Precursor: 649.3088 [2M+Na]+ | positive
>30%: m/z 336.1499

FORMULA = C15H21F2N3O2
INSTRUMENT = Bruker timsTOF Pro 2
COLLISION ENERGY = stepped 20/40/60 eV
CCS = 244.3
